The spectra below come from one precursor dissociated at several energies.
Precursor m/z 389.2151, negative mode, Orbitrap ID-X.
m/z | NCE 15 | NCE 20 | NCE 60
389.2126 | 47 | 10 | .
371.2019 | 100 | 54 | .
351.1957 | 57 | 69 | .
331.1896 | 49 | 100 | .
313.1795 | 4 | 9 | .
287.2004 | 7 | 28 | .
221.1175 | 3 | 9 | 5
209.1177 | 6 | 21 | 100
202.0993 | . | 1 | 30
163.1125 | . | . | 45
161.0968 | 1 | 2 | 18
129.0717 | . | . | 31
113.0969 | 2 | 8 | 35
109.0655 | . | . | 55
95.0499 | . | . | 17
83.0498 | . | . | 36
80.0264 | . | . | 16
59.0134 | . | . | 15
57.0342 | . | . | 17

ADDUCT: [M-H]-
FRAGMENTS: 351.1957 C20H28FO4-, 331.1896 C20H27O4-, 209.1177 C12H17O3-, 202.0993 C13H14O2-, 163.1125 C11H15O-, 161.0968 C11H13O-, 129.0717 C7H10FO-, 113.0969 C7H13O-
FORMULA: C20H32F2O5
CLASS: Fatty Acyls / Eicosanoids
NAME: Lubiprostone
SMILES: C(=O)(O)CCCCCCC1C(=O)CC2OC(O)(C(F)(F)CCCC)CCC21
